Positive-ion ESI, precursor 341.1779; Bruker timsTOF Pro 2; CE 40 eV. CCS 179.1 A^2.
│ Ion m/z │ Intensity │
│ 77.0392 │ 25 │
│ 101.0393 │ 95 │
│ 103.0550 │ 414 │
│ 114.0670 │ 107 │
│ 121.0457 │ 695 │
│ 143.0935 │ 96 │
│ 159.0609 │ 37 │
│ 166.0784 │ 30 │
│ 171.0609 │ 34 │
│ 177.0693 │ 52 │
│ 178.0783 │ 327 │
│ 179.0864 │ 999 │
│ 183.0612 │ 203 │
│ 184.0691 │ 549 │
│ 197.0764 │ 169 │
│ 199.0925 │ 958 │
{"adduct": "[M+H]+", "neutral_mass": "340.1699", "precursor_ion": "C19H22FN4O+", "fragments": "199.0925 C14H12F+; 197.0764 C14H10F+; 178.0783 C9H9FN3+; 177.0693 C14H9+; 143.0935 C5H11N4O+; 121.0457 C8H6F+; 114.0670 C4H8N3O+", "formula": "C19H21FN4O", "rdbe": "11", "groups": "secondary amine, benzene ring, aryl fluoride", "name": "5-({[1-(2-fluorophenyl)-2-phenylethyl]amino}methyl)-N,N-dimethyl-1,2,4-oxadiazol-3-amine", "smiles": "n1c(N(C)C)noc1CNC(Cc1ccccc1)c1ccccc1F"}
